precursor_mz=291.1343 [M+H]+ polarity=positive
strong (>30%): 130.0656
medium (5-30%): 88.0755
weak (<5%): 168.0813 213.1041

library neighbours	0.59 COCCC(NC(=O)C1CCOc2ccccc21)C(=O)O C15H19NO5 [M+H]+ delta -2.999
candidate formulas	C15H24ClFS (-0.4 ppm), C15H18N2O4 (+1.3 ppm), C14H23ClO4 (-5.0 ppm), C13H23FN2S2 (-5.7 ppm), C14H21F2O2P (+7.9 ppm); 28 CHNOPSFCl formulas within 10 ppm
formula	C15H18N2O4
fragments	130.0656 C9H8N+, 88.0755 C4H10NO+
diagnostic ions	130.0656 = indolylmethyl (quinolinium)
rdbe	8
smiles	COCCC(NC(=O)Cc1c[nH]c2ccccc12)C(=O)O
instrument	Bruker timsTOF Pro 2
collision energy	40 eV
ccs	165.0
